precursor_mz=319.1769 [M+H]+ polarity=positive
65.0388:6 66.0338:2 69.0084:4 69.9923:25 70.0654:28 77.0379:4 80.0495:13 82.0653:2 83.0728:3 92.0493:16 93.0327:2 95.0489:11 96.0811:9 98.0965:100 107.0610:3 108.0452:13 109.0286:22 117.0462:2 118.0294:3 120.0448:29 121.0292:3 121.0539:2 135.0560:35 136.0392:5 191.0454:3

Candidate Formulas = C9H22N10OS (-0.8 ppm), C16H22N4O3 (+1.4 ppm), C11H23ClN8O (+4.0 ppm), C14H21F3N4O (+9.0 ppm), C13H26N4O3S (-9.2 ppm); 24 CHNOPSFCl formulas within 10 ppm
Formula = C16H22N4O3
Fragments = 135.0560 C7H7N2O+, 120.0448 C7H6NO+, 98.0965 C6H12N+, 92.0493 C6H6N+, 70.0654 C4H8N+
Smiles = Cc1occc1-c1cc(NC(=O)N(C)C2CCN(C)CC2)no1
Instrument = Bruker timsTOF Pro 2
Collision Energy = 60 eV
Ccs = 180.5
